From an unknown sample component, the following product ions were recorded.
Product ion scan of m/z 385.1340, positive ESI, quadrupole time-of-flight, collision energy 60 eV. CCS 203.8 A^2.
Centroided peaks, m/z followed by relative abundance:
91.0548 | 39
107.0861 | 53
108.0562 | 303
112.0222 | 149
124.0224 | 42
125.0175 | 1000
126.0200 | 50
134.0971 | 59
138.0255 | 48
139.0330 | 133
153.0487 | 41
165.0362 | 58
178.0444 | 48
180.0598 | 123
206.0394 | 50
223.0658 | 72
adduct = [M+H]+
neutral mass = 384.1256
precursor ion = C19H21N4O3S+
fragments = 223.0658 C9H11N4OS+, 206.0394 C9H8N3OS+, 180.0598 C8H10N3S+, 178.0444 C8H8N3S+, 134.0971 C9H12N+, 125.0175 C5H5N2S+, 107.0861 C8H11+, 91.0548 C7H7+
diagnostic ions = 91.0548 = benzyl/tropylium
formula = C19H20N4O3S
rdbe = 12
groups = carboxylic acid; amide; benzene ring; pyrazole; thiazole
smiles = Cc1cc(C)cc(C(NC(=O)c2sc(-c3cnn(C)c3)nc2C)C(=O)O)c1
